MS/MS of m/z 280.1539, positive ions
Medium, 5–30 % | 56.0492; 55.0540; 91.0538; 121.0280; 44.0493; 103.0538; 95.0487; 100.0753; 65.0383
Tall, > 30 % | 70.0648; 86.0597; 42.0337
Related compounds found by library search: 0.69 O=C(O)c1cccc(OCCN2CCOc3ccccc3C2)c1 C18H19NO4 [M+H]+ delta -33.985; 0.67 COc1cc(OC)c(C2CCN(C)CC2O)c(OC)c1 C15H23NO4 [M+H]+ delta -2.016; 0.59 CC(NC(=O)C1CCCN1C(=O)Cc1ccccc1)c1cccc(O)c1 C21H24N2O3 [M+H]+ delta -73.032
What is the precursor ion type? [M+H]+
Molecular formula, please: C15H21NO4
Determine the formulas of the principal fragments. 121.0280 C7H5O2+, 91.0538 C7H7+, 86.0597 C4H8NO+, 70.0648 C4H8N+, 56.0492 C3H6N+, 55.0540 C4H7+, 44.0493 C2H6N+, 42.0337 C2H4N+
Anyone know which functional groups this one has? carboxylic acid; tertiary amine; benzene ring; morpholine
Q: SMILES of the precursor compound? CCC1COCCN1CCOc1cccc(C(=O)O)c1
Instrument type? Orbitrap ID-X
Energy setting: NCE 60%
